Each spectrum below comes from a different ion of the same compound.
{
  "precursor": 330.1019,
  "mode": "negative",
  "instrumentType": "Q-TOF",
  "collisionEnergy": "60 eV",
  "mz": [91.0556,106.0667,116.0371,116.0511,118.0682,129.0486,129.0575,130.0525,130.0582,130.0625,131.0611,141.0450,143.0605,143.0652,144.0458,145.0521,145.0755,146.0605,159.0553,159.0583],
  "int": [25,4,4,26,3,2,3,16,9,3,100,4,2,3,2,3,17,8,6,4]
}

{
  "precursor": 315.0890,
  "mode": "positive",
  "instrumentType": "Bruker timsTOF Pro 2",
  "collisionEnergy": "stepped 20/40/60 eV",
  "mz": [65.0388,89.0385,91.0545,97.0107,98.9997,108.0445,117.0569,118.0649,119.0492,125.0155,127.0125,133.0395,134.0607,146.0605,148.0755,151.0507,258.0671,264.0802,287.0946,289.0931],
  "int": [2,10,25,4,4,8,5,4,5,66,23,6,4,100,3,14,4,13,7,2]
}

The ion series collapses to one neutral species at 331.1092 from 330.1019 as [M-H]-, 331.1083 from 315.0890 as [M+H-NH3]+.
formula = C17H18ClN3O2
fragments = from the [M-H]- precursor, 146.0605 C9H8NO-, 131.0611 C8H7N2-, 130.0525 C8H6N2-, 116.0511 C8H6N-, 91.0556 C7H7-
smiles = Cc1cccc(NCC(=O)NCc2cccc(Cl)c2)c1C(N)=O
